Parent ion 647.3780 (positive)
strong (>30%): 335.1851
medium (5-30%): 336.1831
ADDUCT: [2M+Na]+
FORMULA: C18H24N4O
FRAGMENTS: 335.1851 C18H24N4NaO+
INSTRUMENT: Bruker timsTOF Pro 2
COLLISION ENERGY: 20 eV
CCS: 254.4
